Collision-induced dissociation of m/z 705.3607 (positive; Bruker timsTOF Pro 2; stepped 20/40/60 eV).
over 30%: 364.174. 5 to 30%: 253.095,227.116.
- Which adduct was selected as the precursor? [2M+Na]+
- Which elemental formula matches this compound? C18H23N5O2
- Detected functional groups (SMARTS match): lactam; urea; benzene ring; pyrazole
- Annotation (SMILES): Cc1cc(NC(=O)NC(CN2CCCC2=O)c2ccccc2)n(C)n1
